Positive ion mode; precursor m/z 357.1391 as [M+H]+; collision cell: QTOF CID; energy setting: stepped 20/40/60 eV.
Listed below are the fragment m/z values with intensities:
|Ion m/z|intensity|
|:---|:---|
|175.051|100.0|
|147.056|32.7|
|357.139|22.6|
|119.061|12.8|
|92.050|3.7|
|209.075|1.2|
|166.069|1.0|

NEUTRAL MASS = 356.1307
FORMULA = C18H20N4O2S
GROUPS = amide, benzene ring, piperidine, imidazole, thiazole
SMILES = c1cc2c(cc1C(=O)N1CCCC(c3nc(C)cs3)C1)[nH]c(=O)n2C
